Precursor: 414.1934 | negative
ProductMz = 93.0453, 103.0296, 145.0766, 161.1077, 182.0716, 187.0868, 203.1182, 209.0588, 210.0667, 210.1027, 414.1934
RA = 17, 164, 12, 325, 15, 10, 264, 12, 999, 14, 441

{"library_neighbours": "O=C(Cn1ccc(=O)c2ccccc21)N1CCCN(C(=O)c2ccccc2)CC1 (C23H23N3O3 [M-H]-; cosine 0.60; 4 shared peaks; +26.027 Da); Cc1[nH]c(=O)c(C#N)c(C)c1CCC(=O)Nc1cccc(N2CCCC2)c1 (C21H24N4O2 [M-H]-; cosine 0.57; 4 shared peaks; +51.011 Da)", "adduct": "[M-H]-", "formula": "C24H25N5O2", "fragments": "210.0667 C12H8N3O-, 203.1182 C12H15N2O-, 161.1077 C10H13N2-", "rdbe": "15", "smiles": "CC(=O)N1CC(C)(C)c2ccc(NC(=O)c3cccnc3NCc3ccncc3)cc21", "instrument": "Orbitrap ID-X", "collision_energy": "merged NCE 20/45/60"}
